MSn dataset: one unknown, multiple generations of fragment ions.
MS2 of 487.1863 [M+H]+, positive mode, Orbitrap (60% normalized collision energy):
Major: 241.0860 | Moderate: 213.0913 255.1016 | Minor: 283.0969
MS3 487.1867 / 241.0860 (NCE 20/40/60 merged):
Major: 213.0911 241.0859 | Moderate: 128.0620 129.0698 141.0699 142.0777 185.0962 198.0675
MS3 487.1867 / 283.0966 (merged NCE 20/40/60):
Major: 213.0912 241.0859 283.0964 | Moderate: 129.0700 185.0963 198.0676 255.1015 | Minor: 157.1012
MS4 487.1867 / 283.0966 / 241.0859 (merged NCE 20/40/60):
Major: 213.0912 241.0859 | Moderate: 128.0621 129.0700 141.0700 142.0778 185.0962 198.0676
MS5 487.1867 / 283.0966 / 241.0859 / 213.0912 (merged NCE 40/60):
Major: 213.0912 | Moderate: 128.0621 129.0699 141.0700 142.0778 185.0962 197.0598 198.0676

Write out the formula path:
C28H27N2O6+, minus C13H14N2O3 gives C15H13O3+
C28H27N2O6+, minus C11H12N2O2 gives C17H15O4+, minus C2H2O gives C15H13O3+, minus CO gives C14H13O2+
1. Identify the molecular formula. C28H26N2O6
2. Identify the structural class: Phenylpropanoids and polyketides > Coumarins and derivatives
3. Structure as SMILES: Cc1oc2cc3oc(=O)c(CCC(=O)NC(Cc4c[nH]c5ccccc45)C(=O)O)c(C)c3cc2c1C
4. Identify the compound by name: EiM07-28450
